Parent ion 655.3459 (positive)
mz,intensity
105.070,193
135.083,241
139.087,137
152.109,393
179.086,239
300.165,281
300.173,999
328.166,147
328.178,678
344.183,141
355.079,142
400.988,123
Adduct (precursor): [2M+H]+. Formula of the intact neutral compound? C17H21N5O2. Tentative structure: Cc1ccc(CN2CCC(NC(=O)Cc3cnnn3C)C2=O)cc1. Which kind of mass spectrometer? Bruker timsTOF Pro 2. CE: 40 eV. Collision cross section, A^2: 238.2.
